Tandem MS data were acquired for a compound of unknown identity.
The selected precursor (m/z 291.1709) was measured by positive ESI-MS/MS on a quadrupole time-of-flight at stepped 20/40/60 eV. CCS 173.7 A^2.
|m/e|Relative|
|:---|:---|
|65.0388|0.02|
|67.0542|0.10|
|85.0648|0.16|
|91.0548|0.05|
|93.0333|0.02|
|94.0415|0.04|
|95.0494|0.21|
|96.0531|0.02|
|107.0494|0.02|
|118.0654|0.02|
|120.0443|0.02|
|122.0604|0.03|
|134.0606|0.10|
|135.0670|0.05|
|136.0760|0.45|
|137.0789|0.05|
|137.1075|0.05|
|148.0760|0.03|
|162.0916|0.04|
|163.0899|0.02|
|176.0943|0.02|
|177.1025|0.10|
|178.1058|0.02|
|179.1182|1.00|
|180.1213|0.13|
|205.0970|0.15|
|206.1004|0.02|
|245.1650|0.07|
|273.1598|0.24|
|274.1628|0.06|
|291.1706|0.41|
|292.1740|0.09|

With [M+H]+ as the ion type, we get M = 291.1709 - 1.0073 = 290.1636.
Entry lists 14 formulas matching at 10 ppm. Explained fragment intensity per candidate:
C16H22N2O3 +2.0 ppm, 87%
C10H23N6O2P +5.6 ppm, 79%
C9H19FN8O2 +7.3 ppm, 72%
The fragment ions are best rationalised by C16H22N2O3 (delta +2.0 ppm, RDBE 7).
Candidate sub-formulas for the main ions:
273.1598 C16H21N2O2+, loss of water (H2O)
205.0970 C11H13N2O2+, loss of C5H10O
179.1182 C10H15N2O+, loss of C6H8O2
136.0760 C8H10NO+, loss of C8H13NO2
134.0606 C8H8NO+, loss of C8H15NO2
95.0494 C6H7O+, loss of C10H16N2O2
85.0648 C5H9O+, loss of C11H14N2O2
Suggested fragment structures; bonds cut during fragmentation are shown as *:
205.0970 *C(=O)N1CCN(c2cccc(O)c2)CC1
179.1182 *N1CCN(c2cccc(O)c2)CC1
95.0494 *c1cccc(O)c1
85.0648 *C1(O)CCCC1
Annotation: C(=O)(N1CCN(c2cccc(O)c2)CC1)C1(O)CCCC1, C16H22N2O3
